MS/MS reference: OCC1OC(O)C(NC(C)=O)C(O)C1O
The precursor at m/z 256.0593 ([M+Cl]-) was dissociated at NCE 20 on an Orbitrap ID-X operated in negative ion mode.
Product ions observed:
strong (>30%): 59.013 [C2H3O2-] 101.024 [C4H5O3-] 119.035 [C4H7O4-] 256.059
